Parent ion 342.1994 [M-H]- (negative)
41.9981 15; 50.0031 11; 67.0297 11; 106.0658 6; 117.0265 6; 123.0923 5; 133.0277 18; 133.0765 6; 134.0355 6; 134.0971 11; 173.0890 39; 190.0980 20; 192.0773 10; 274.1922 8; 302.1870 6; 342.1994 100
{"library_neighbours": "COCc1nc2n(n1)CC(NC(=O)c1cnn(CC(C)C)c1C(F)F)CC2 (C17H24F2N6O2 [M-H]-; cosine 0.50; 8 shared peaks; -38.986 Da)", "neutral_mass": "343.2071", "formula": "C17H27F2N3O2", "fragments": "190.0980 C10H12N3O-; 173.0890 C8H11F2N2-; 41.9981 CNO-", "smiles": "CC(C)Cn1ncc(C(=O)NCC2(O)CCCCCC2)c1C(F)F", "instrument": "Orbitrap ID-X", "collision_energy": "NCE 20/30/60 merged"}
